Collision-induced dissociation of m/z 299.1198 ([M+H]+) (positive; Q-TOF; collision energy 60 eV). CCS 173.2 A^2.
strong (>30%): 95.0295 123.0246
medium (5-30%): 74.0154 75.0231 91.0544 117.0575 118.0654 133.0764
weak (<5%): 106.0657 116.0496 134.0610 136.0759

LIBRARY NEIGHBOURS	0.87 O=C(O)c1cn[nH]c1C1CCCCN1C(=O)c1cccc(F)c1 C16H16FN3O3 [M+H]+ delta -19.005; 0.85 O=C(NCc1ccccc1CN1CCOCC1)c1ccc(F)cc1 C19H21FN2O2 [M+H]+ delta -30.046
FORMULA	C17H15FN2O2
PRECURSOR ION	C17H16FN2O2+
SMILES	CC(=O)N1CCc2cc(NC(=O)c3ccccc3F)ccc21
